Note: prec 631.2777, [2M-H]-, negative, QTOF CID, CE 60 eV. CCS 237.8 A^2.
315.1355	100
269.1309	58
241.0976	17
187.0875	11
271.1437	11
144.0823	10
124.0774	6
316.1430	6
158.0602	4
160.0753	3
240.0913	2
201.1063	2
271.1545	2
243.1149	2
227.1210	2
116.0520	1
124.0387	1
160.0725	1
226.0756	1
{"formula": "C17H20N2O4", "fragments": "315.1355 C17H19N2O4-, 271.1437 C16H19N2O2-, 269.1309 C16H17N2O2-, 241.0976 C14H13N2O2-, 187.0875 C11H11N2O-", "smiles": "CCn1cc(C(=O)N2CCCC(O)(C(=O)O)C2)c2ccccc21", "name": "1-(1-ethyl-1H-indole-3-carbonyl)-3-hydroxypiperidine-3-carboxylic acid"}
